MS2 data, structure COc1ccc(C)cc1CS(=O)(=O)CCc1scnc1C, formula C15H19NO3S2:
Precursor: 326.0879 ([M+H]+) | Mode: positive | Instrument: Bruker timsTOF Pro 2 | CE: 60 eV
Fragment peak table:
mz,intensity
126.0380,999
112.0223,102
105.0704,85
99.0269,83
99.0142,61
77.0396,38
79.0553,38
103.0548,30
